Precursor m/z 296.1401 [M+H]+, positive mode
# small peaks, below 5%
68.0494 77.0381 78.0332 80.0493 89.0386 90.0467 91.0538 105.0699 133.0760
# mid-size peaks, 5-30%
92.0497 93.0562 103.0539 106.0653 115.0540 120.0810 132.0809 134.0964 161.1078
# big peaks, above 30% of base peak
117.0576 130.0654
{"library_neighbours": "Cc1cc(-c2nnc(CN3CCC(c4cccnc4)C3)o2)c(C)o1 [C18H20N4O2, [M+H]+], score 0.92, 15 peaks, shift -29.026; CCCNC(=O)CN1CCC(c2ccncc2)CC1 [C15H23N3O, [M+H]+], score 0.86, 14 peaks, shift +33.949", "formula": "C17H17N3O2", "smiles": "c1cncc(C2CCN(Cc3cc(-c4ccco4)on3)C2)c1", "instrument": "Bruker timsTOF Pro 2", "collision_energy": "60 eV", "ccs": "172.6"}
